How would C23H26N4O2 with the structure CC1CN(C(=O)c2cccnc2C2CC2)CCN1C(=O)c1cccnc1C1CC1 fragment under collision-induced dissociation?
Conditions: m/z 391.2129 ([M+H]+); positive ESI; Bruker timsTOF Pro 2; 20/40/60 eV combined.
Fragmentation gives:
91.054  20
106.065  3 C7H8N+
117.058  29 C8H7N+
118.065  52 C8H8N+
120.080  5 C8H10N+
146.060  98 C9H8NO+
148.075  5 C9H10NO+
229.133  6 C14H17N2O+
391.214  100 C23H27N4O2+
CCS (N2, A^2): 198.3
